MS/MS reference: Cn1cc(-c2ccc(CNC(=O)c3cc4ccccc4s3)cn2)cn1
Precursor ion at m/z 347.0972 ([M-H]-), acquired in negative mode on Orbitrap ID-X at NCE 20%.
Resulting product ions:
133.0110/100% | 177.0007/3% | 185.0824/7% | 213.0772/19% | 347.0960/17%
